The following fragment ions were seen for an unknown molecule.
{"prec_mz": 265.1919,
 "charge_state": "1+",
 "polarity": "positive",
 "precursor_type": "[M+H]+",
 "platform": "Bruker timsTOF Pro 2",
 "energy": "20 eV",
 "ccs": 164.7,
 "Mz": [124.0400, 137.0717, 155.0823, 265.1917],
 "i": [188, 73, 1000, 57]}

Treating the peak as [M+H]+ leaves a neutral of 265.1919 - 1.0073 = 264.1846 Da.
8 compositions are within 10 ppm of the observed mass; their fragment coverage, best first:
C15H24N2O2 +3.2 ppm, 100%
C8H24N8S +0.6 ppm, 0%
C13H29O3P -3.1 ppm, 0%
C14H29ClO2 -3.7 ppm, 0%
C10H25ClN6 +6.4 ppm, 0%
C8H24N8S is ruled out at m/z 124.0400, a fragment that C15H24N2O2 explains as C6H6NO2+.
Chosen: C15H24N2O2. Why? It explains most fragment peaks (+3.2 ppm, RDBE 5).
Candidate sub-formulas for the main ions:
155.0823 C7H11N2O2+, loss of C8H14
137.0717 C7H9N2O+, loss of C8H16O
124.0400 C6H6NO2+, loss of C9H19N
Fragment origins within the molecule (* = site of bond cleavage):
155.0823 *N(C)C(=O)c1coc(CC)n1
124.0400 *C(=O)c1coc(CC)n1
Assigned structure C1CC(N(C)C(=O)c2coc(CC)n2)CCC1CC; molecular formula C15H24N2O2.
